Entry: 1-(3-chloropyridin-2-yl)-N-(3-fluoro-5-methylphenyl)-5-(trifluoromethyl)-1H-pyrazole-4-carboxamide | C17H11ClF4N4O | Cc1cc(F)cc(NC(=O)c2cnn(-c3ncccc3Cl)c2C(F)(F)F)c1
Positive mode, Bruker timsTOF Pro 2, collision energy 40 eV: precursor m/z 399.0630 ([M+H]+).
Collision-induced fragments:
109.046|27
111.996|13
179.002|8
206.043|12
224.003|5
231.008|15
246.005|5
253.994|16 [C10H3ClF2N3O+]
274.000|52 [C10H4ClF3N3O+]
311.051|8
339.045|8 [C17H9ClFN4O+]
359.052|100 [C17H10ClF2N4O+]
